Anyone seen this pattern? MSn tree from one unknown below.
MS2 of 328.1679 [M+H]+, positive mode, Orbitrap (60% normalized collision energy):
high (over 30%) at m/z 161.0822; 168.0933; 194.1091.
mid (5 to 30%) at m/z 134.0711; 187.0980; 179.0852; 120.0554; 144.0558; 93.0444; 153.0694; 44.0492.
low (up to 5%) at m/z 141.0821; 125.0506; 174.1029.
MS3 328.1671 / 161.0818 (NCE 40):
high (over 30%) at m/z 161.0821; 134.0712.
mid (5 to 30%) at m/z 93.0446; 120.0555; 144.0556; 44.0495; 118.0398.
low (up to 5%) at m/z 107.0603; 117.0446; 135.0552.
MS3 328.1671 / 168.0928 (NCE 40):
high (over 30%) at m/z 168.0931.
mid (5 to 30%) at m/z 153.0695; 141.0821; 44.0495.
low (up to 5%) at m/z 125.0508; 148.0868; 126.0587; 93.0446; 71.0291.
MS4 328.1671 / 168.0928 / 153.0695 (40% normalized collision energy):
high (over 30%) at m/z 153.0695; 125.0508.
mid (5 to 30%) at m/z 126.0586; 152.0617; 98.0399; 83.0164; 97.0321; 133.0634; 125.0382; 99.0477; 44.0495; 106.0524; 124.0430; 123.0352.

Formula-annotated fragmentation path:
C16H19FN7+, minus C8H10FN3 gives C8H9N4+
C16H19FN7+, minus C8H8N4 gives C8H11FN3+, minus CH3 gives C7H8FN3+
{"formula": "C16H18FN7", "smiles": "CCc1ncnc(N2CCN(c3ncnc4cc[nH]c34)CC2)c1F"}
